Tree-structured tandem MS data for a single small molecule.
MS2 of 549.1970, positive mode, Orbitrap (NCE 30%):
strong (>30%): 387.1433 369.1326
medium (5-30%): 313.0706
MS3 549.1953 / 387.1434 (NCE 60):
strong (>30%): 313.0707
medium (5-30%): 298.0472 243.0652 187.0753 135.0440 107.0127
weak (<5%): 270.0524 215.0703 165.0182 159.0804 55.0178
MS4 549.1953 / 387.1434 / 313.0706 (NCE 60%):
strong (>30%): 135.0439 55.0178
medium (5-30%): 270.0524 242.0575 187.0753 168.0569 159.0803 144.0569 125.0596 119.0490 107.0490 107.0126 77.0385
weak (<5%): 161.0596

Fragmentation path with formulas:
C27H33O12+, minus C6H10O5 gives C21H23O7+, minus C4H10O gives C17H13O6+
ADDUCT	[M+H]+
FORMULA	C27H32O12
CLASS	Phenylpropanoids and polyketides > Flavonoids
SMILES	COc1ccc(-c2oc3c(CCC(C)(C)O)c(OC4OC(CO)C(O)C(O)C4O)cc(O)c3c(=O)c2O)cc1
NAME	Maohuoside A
